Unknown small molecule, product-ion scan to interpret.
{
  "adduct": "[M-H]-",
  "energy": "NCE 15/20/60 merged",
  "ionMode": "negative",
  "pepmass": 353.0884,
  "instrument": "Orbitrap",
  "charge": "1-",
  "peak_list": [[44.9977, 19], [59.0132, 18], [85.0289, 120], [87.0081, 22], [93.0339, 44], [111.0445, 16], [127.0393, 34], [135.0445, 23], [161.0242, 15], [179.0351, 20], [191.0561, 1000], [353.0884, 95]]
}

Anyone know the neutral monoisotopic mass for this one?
354.0951
Formula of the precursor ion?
C16H17O9-
What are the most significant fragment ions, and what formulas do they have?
191.0561 C7H11O6-; 93.0339 C6H5O-; 85.0289 C4H5O2-
Give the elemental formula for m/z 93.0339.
C6H5O-
Mass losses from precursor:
C9H6O3 (a caffeoyl unit) to 191.0561
Characteristic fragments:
191.0561 = quinate
Identify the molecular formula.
C16H18O9
Index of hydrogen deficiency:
8
Classification:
Organooxygen compounds / Alcohols and polyols
Where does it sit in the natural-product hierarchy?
Shikimates and Phenylpropanoids; Phenylpropanoids (C6-C3); Cinnamic acids and derivatives
Notes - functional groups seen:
carboxylic acid; ester; phenol; alcohol; benzene ring
Q: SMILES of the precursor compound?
O=C(C=Cc1ccc(O)c(O)c1)OC1(C(=O)O)CC(O)C(O)C(O)C1
Compound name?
1-Caffeoylquinic acid
